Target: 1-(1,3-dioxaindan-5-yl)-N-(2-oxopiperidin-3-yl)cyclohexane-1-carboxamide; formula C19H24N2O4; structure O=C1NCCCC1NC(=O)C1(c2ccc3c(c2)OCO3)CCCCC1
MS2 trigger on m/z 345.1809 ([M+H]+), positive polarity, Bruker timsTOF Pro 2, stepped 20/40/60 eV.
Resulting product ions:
- +++ > 30 %: 135.044 [C8H7O2+], 203.107 [C13H15O2+]
- ++ 5–30 %: 345.182 [C19H25N2O4+], 173.097 [C12H13O+], 115.087 [C5H11N2O+]
- + ≤ 5 %: 81.070 [C6H9+], 77.039 [C6H5+], 79.054 [C6H7+], 131.049 [C9H7O+], 145.065 [C10H9O+]
CCS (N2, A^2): 183.1
